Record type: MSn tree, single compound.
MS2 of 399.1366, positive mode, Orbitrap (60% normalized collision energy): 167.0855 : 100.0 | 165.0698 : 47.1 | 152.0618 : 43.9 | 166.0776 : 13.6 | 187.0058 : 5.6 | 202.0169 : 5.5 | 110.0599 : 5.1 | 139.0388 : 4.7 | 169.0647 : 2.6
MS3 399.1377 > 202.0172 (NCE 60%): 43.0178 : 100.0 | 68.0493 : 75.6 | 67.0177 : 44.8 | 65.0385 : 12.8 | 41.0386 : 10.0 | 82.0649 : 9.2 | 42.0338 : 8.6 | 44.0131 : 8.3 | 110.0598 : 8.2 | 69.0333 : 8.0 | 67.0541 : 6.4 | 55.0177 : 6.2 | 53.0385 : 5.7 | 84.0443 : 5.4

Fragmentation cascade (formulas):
C21H23N2O4S+ -(C14H15N)-> C7H8NO4S+
- Adduct: [M+H]+
- Which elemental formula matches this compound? C21H22N2O4S
- Canonical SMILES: Cc1oc(C)c(S(N)(=O)=O)c1C(=O)N(C)Cc1ccccc1-c1ccccc1
